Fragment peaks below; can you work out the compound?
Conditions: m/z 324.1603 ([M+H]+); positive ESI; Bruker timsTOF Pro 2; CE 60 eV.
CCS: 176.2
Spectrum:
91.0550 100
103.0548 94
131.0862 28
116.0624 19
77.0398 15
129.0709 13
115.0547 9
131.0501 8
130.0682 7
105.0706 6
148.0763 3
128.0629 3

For [M+H]+ the neutral molecule weighs 324.1603 - 1.0073 = 323.1530.
With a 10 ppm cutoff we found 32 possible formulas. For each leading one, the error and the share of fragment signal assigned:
C13H21N7OS +0.6 ppm, 98%
C17H22FNO4 -0.8 ppm, 98%
C20H21NO3 +2.7 ppm, 98%
C15H22ClN5O +5.4 ppm, 98%
Candidate C20H21NO3 preferred (+2.7 ppm, RDBE 11); candidates such as C13H21N7OS achieve the same coverage only with more heteroatom kinds.
Subformula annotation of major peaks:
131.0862 C10H11+, loss of C10H11NO3
129.0709 C10H9+, loss of C10H13NO3
116.0624 C9H8+, loss of C11H14NO3
115.0547 C9H7+, loss of C11H15NO3
103.0548 C8H7+, loss of C12H15NO3
91.0550 C7H7+, loss of C13H15NO3; benzyl/tropylium
77.0398 C6H5+, loss of C14H17NO3; phenyl
Explained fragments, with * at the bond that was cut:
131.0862 *C1(c2ccccc2)CCC1
129.0709 *C1(c2ccccc2)CCC1
103.0548 *CCc1ccccc1*
91.0550 *Cc1ccccc1*
Note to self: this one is O=C(O)c1ccccc1CCNC(=O)C1(c2ccccc2)CCC1, C20H21NO3.
